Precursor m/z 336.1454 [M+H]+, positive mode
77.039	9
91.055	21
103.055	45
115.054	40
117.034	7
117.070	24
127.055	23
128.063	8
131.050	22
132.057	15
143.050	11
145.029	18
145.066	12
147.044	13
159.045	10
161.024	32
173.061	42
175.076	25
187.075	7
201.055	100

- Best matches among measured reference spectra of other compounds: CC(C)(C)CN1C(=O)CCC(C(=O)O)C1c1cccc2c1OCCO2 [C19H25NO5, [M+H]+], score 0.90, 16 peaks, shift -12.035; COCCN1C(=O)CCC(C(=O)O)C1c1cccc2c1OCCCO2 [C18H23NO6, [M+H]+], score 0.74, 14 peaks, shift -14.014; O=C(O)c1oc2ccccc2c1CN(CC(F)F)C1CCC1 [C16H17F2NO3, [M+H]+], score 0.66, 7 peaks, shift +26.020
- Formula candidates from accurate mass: C11H22F4N3O2P (-1.4 ppm), C17H21NO6 (+3.7 ppm), C14H26Cl2F3N (-3.9 ppm); 45 CHNOPSFCl formulas within 10 ppm
- Which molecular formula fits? C17H21NO6
- Write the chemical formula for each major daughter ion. 201.055 C12H9O3+; 173.061 C11H9O2+; 103.055 C8H7+
- Degrees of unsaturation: 8
- SMILES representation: COCCN1C(=O)CCC(C(=O)O)C1c1cccc2c1OCCO2
- Which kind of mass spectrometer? Bruker timsTOF Pro 2
- Collision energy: 60 eV
